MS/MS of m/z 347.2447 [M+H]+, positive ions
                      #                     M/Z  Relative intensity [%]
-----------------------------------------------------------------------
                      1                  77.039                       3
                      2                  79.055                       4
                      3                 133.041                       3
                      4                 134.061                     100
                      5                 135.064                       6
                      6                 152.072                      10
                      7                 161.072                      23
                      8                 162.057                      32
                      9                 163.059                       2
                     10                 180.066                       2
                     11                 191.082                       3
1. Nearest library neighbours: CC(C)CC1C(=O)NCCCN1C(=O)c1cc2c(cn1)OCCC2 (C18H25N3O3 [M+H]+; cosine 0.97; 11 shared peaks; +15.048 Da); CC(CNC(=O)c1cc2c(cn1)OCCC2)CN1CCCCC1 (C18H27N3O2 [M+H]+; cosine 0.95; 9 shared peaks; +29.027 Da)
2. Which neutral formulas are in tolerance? C19H30N4O2 (+1.6 ppm), C14H31ClN8 (+4.1 ppm), C16H34N4O2S (-8.2 ppm), C15H26N10 (+9.3 ppm), C19H35FO2S (+9.4 ppm); 17 CHNOPSFCl formulas within 10 ppm
3. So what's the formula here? C19H30N4O2
4. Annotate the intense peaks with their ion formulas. 162.057 C9H8NO2+; 161.072 C9H9N2O+; 134.061 C8H8NO+
5. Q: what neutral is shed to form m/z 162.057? C10H23N3
6. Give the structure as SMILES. CCN1CCN(CC(C)CNC(=O)c2cc3c(cn2)OCCC3)CC1
7. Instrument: Bruker timsTOF Pro 2
8. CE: 60 eV
9. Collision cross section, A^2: 189.4
